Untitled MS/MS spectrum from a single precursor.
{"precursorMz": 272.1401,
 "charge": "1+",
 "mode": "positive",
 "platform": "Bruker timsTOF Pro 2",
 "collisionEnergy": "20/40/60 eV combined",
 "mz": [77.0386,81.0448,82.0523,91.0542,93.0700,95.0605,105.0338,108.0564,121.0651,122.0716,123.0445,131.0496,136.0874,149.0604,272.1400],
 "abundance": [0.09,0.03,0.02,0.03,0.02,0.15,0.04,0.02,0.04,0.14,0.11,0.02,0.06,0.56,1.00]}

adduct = [M+H]+
neutral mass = 271.1321
precursor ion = C15H18N3O2+
fragments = 149.0604 C9H9O2+, 123.0445 C7H7O2+, 122.0716 C6H8N3+, 95.0605 C5H7N2+, 77.0386 C6H5+
diagnostic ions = 91.0542 = benzyl/tropylium, 77.0386 = phenyl
formula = C15H17N3O2
rdbe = 9
groups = tertiary amine, benzene ring, imidazole
smiles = c1cn2c(n1)CN(Cc1ccc3c(c1)OCCO3)CC2
